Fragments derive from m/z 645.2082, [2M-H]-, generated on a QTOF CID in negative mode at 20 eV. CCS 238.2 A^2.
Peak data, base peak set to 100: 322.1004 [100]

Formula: C15H15F2N3O3
Fragments: 322.1004 C15H14F2N3O3-
